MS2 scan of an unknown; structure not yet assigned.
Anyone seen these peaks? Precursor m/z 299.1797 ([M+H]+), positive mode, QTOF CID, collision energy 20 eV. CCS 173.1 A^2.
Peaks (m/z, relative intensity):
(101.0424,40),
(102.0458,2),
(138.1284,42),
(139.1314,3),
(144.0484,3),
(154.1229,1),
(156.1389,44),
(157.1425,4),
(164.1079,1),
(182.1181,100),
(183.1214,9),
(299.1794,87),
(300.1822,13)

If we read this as [M+H]+, the neutral should be 299.1797 - 1.0073 = 298.1724 Da.
Of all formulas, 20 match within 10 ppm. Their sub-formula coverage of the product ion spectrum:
C10H21F3N6O -1.6 ppm, 33%
C15H26N2O2S +3.1 ppm, 91%
C12H22N6O3 -9.8 ppm, 71%
C12H22N6O3 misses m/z 101.0424; C15H26N2O2S gets it as C5H9S+.
Top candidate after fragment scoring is C15H26N2O2S at +3.1 ppm with RDBE 4.
Main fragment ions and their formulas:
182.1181 C10H16NO2+, loss of C5H11NS
156.1389 C9H18NO+, loss of C6H9NOS
144.0484 C6H10NOS+, loss of C9H17NO
138.1284 C9H16N+, loss of C6H11NO2S
101.0424 C5H9S+, loss of C10H18N2O2
Likely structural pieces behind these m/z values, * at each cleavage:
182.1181 *C(=O)N1CCC(C2CCCO2)CC1
156.1389 *N1CCC(C2CCCO2)CC1
144.0484 *C(=O)NCC1CCCS1
101.0424 *CC1CCCS1
Which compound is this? 4-(oxolan-2-yl)-N-[(thiolan-2-yl)methyl]piperidine-1-carboxamide, C15H26N2O2S, SMILES O=C(NCC1CCCS1)N1CCC(C2CCCO2)CC1.
